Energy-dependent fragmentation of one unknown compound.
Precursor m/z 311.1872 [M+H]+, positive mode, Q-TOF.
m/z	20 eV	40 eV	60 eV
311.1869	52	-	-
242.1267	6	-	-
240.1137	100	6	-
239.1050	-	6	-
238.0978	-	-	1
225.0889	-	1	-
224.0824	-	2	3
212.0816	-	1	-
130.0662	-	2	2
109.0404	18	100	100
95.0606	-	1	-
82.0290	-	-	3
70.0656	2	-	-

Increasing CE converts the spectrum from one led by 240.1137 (C14H14N3O+) to one led by 109.0404 (C5H5N2O+).
Formula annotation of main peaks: 240.1137 C14H14N3O+, 109.0404 C5H5N2O+
Give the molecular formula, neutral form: C18H22N4O
Best-matching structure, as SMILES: Cn1cc(C(=O)N2CCc3c(CN4CCCC4)cccc32)cn1
